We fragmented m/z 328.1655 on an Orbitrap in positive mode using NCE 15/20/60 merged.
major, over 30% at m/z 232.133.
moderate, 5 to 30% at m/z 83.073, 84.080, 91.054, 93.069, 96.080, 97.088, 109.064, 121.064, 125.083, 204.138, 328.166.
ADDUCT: [M+H]+
PRECURSOR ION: C18H22N3O3+
FORMULA: C18H21N3O3
RDBE: 10
SMILES: Cc1ccccc1OCC(=O)N1CCCC(Oc2ccncn2)C1
